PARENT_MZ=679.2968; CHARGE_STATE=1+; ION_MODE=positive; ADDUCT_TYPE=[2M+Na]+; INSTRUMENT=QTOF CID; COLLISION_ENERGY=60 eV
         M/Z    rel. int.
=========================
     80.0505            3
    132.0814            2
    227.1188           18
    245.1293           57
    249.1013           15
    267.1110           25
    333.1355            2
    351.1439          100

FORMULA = C17H20N4O3
FRAGMENTS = 351.1439 C17H20N4NaO3+, 267.1110 C14H16N2NaO2+, 227.1188 C14H15N2O+
SMILES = Cc1noc(C2CC(O)CN2CC(=O)N2CCc3ccccc32)n1
